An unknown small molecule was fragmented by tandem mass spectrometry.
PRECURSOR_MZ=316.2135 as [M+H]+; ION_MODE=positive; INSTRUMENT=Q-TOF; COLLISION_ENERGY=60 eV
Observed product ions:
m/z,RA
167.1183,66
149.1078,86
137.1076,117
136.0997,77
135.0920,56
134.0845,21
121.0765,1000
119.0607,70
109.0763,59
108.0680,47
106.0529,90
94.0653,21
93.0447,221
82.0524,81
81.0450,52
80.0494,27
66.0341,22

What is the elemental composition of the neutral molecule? C17H25N5O
Structure, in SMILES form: CCn1ccnc1C1OCCC1CNC(C)c1nccnc1C
